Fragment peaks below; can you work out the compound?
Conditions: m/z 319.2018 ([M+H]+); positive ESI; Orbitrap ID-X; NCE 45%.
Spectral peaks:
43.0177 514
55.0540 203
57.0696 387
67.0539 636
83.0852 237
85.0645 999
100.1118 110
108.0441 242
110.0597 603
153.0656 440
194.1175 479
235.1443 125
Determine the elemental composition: C18H26N2O3
Output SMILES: O=C(Nc1ccc(OCC2CCCO2)cc1)NC1CCCCC1
